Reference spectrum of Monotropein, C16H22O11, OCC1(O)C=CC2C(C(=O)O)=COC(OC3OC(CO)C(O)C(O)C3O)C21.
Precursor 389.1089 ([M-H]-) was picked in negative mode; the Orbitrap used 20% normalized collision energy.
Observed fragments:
    (59.0133 : 13) [C2H3O2-]
    (71.0132 : 9) [C3H3O2-]
    (89.0238 : 20) [C3H5O3-]
    (101.0238 : 12) [C4H5O3-]
    (113.0238 : 8) [C5H5O3-]
    (119.0343 : 10) [C4H7O4-]
    (119.0496 : 3) [C8H7O-]
    (135.0444 : 18) [C8H7O2-]
    (143.0341 : 4) [C6H7O4-]
    (147.0444 : 31) [C9H7O2-]
    (161.0449 : 3) [C6H9O5-]
    (165.0548 : 39) [C9H9O3-]
    (179.0341 : 30) [C9H7O4-]
    (179.0549 : 8) [C6H11O6-]
    (183.0653 : 6) [C9H11O4-]
    (191.0340 : 100) [C10H7O4-]
    (209.0446 : 11) [C10H9O5-]
    (227.0551 : 59) [C10H11O6-]
    (253.0495 : 3)
    (389.1082 : 50) [C16H21O11-]
